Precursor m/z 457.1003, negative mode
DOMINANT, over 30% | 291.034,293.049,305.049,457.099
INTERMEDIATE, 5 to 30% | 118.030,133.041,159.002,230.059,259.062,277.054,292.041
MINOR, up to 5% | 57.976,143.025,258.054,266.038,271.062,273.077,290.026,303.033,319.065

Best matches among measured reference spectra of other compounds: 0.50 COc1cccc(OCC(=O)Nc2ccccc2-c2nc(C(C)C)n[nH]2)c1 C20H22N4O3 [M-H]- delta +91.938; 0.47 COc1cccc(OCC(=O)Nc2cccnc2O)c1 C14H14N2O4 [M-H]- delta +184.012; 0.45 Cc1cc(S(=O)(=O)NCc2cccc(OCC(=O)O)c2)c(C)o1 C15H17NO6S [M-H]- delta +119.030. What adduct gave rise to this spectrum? [M-H]-. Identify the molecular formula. C21H22N4O4S2. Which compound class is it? Diazanaphthalenes / Benzodiazines. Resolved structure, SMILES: CC(C)(C)S(=O)(=O)c1cc2c(Nc3ccc4scnc4c3)ncnc2cc1OCCO. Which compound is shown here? RIP2 kinase inhibitor 1. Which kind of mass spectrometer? Orbitrap ID-X, MSn scans merged into one pseudo-MS2. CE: merged NCE 20/40/45/60.
